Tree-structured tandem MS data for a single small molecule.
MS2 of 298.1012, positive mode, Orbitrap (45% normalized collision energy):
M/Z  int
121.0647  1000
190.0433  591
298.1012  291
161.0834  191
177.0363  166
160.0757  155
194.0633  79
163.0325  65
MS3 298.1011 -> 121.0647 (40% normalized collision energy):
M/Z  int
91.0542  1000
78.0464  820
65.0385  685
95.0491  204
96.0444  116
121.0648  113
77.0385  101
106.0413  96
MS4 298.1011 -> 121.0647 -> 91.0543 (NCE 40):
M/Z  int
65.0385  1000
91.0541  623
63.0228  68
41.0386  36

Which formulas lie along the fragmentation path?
C16H16N3OS+ -(C8H7N3S)-> C8H9O+ -(CH2O)-> C7H7+
{"adduct": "[M+H]+", "formula": "C16H15N3OS", "smiles": "COc1cccc(Cc2csc(Nc3ccccn3)n2)c1"}
